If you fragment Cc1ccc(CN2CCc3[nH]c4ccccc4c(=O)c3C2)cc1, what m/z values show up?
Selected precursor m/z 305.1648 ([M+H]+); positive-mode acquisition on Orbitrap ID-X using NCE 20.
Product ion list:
mz,intensity,formula
305.165,76,C20H21N2O+
303.150,3,
201.102,45,C12H13N2O+
199.087,85,C12H11N2O+
186.092,2,C12H12NO+
172.076,17,C11H10NO+
134.096,63,C9H12N+
105.070,100,C8H9+
